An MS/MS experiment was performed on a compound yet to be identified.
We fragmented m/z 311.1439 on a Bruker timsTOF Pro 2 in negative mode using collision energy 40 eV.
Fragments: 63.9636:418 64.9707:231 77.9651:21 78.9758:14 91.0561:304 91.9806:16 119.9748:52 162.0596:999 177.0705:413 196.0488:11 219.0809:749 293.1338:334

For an [M-H]- ion, the uncharged species has mass 311.1439 + 1.0073 = 312.1512 Da.
36 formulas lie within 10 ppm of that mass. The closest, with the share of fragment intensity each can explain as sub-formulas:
C15H24N2O3S +1.3 ppm, 99%
C12H25FN2O4S -2.3 ppm, 100%
C8H21FN8O2S +6.3 ppm, 100%
Tied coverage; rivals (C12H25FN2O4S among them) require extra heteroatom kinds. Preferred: C15H24N2O3S, +1.3 ppm, RDBE 5.
Explained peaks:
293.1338 C15H21N2O2S-, loss of water (H2O)
219.0809 C8H15N2O3S-, loss of toluene (C7H8)
177.0705 C6H13N2O2S-, loss of C9H10O
162.0596 C6H12NO2S-, loss of C9H11NO
63.9636 O2S-, loss of C15H23N2O
Cleaved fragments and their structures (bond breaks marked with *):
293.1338 *C(CNS(=O)(=O)N1CCCC(C)C1)Cc1ccccc1
219.0809 *C(O)CNS(=O)(=O)N1CCCC(C)C1
177.0705 *NS(=O)(=O)N1CCCC(C)C1
162.0596 *S(=O)(=O)N1CCCC(C)C1
Structure: CC1CCCN(S(=O)(=O)NCC(O)Cc2ccccc2)C1 (C15H24N2O3S).
